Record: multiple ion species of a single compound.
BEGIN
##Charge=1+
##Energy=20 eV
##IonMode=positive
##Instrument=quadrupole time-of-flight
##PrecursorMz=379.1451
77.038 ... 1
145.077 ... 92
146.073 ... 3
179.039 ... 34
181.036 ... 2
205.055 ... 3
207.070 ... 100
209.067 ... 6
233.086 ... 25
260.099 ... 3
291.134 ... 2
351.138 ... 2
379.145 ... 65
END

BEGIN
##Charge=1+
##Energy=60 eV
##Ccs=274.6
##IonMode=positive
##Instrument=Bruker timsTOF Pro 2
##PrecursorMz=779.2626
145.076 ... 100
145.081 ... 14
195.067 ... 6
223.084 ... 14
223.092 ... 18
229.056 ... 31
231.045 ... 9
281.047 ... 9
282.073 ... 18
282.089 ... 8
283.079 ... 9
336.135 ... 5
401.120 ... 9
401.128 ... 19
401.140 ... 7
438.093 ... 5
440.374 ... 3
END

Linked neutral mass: 378.1378 from 379.1451 as [M+H]+, 378.1367 from 779.2626 as [2M+Na]+
Q: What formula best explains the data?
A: C18H18N8S
Q: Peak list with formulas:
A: from the [M+H]+ precursor, 233.086 C11H13N4S+; 207.070 C9H11N4S+; 205.055 C9H9N4S+; 179.039 C7H7N4S+
Q: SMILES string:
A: CCn1c(SC(C)c2nnnn2-c2ccccc2)nnc1-c1ccncc1
